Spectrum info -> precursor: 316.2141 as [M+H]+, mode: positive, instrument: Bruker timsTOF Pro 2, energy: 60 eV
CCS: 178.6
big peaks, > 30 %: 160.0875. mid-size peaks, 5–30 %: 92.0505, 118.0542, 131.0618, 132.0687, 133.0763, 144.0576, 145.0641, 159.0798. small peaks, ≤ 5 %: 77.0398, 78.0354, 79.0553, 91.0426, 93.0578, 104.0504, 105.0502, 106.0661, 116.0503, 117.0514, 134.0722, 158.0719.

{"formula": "C17H25N5O", "smiles": "Cc1nn(C)c2ncc(CNCC3CN(C4CC4)CCO3)cc12"}
